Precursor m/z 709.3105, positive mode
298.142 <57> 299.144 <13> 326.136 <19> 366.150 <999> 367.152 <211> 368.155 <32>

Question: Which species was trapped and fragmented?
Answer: [2M+Na]+
Question: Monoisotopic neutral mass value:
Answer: 343.1595
Question: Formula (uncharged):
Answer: C17H23F2NO4
Question: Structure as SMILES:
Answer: COc1ccc(C(=O)NCC2(OC)CCCCC2)c(OC(F)F)c1
Question: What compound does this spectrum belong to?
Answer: 2-(difluoromethoxy)-4-methoxy-N-[(1-methoxycyclohexyl)methyl]benzamide
Question: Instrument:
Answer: Bruker timsTOF Pro 2
Question: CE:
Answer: 40 eV
Question: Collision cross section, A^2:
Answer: 265.5
